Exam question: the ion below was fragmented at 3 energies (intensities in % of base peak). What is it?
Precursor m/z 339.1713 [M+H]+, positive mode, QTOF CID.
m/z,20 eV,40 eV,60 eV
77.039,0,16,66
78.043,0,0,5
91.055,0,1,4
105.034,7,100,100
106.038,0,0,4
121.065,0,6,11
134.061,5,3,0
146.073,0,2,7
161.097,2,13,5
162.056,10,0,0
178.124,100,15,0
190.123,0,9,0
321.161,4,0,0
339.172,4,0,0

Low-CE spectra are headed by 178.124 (C11H16NO+); high-CE spectra are headed by 105.034 (C7H5O+).
1. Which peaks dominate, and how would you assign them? 178.124 C11H16NO+; 162.056 C9H8NO2+; 161.097 C11H13O+; 121.065 C8H9O+; 105.034 C7H5O+; 77.039 C6H5+
2. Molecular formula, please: C20H22N2O3
3. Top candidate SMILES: COc1ccc(C2CCN(C(=O)CNC(=O)c3ccccc3)C2)cc1
